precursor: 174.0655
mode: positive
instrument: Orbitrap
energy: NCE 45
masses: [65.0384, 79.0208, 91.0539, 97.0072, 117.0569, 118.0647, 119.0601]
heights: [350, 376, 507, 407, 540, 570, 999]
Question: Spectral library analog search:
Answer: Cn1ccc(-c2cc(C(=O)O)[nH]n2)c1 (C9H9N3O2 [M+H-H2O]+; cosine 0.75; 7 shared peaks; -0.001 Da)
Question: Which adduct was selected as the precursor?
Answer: [M+H-H2O]+
Question: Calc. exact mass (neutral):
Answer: 191.0695
Question: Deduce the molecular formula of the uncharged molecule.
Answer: C9H9N3O2
Question: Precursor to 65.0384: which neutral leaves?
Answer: C4H3N3O
Question: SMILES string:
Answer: c1cc(-c2cc(C(=O)O)[nH]n2)n(C)c1
